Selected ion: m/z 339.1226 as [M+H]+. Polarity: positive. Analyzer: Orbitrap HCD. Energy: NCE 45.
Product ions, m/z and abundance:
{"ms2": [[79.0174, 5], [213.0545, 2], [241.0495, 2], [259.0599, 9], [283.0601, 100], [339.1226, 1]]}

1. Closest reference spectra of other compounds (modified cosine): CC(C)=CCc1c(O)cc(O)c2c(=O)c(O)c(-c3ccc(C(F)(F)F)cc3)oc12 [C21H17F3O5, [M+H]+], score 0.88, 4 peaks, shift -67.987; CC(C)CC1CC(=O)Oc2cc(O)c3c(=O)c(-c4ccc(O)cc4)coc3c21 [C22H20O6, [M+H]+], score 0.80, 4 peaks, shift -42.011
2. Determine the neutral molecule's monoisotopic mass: 338.1154
3. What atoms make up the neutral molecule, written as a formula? C20H18O5
4. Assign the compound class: Phenylpropanoids and polyketides > Isoflavonoids
5. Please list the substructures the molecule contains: phenol, benzene ring, prenyl
6. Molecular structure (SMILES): CC(C)=CCc1c(O)cc(O)c2c(=O)c(-c3ccc(O)cc3)coc12
7. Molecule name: Lupiwighteone
8. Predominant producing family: Fabaceae
